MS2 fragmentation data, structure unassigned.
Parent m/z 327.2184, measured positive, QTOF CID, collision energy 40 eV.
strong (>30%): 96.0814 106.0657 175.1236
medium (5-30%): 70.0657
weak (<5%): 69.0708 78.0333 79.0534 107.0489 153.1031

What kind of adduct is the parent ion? [M+H]+. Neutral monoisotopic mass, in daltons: 326.2107. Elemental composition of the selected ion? C19H27N4O+. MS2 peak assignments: 175.1236 C11H15N2+; 106.0657 C7H8N+; 96.0814 C6H10N+. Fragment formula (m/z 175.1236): C11H15N2+. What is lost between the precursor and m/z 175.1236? C8H12N2O. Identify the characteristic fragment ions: 70.0657 = pyrrolinium (proline/pyrrolidine immonium). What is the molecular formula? C19H26N4O. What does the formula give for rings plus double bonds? 9. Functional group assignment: tertiary amine; pyridine; pyrrolidine. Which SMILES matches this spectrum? CC(c1ccccn1)N1CCC(Oc2ccnc(CN(C)C)c2)C1.
